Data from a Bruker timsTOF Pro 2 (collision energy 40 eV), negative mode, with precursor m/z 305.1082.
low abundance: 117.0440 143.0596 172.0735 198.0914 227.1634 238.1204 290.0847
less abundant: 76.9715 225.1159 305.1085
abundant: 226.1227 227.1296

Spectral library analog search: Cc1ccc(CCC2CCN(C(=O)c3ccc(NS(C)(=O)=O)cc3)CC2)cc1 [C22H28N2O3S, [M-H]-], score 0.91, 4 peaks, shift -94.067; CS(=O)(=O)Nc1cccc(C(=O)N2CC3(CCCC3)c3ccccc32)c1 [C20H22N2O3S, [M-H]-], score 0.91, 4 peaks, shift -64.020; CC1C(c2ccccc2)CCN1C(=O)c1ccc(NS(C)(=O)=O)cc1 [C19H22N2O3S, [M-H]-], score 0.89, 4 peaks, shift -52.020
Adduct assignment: [M-H]-
Possible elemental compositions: C9H21F2N2O5P (-0.5 ppm), C14H18N4O2S (+1.4 ppm), C12H20FN2O4P (+3.3 ppm), C7H21ClFN6O2P (+6.1 ppm); 42 CHNOPSFCl formulas within 10 ppm
Formula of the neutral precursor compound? C14H18N4O2S
What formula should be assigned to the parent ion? C14H17N4O2S-
Can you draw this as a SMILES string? CS(=O)(=O)Nc1cccc(-c2nnc3n2CCCCC3)c1
